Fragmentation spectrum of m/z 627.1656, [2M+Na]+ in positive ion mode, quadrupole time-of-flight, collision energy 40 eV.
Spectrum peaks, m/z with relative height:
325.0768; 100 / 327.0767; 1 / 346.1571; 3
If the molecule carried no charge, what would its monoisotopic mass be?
302.0878
Which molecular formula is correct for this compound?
C13H13F3N2O3
